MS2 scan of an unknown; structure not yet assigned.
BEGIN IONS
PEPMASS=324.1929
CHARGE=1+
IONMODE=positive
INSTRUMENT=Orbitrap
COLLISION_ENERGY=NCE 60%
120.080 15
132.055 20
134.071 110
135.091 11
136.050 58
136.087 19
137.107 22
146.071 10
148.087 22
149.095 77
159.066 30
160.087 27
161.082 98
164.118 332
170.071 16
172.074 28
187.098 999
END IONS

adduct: [M+H]+
formula: C17H21N7
smiles: CCc1c(C)ncnc1N1CCN(c2nccn3nccc23)CC1
